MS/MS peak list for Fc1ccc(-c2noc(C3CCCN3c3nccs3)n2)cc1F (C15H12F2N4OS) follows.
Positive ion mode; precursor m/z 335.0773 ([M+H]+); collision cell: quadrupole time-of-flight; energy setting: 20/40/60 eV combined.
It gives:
86.0064 ... 3 "C3H4NS+" / 111.0018 ... 7 / 126.0377 ... 3 "C6H8NS+" / 138.0251 ... 4 "C6H6N2S+" / 153.0486 ... 100 "C7H9N2S+"
335.0773 ... 15 "C15H13F2N4OS+"
CCS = 173.4
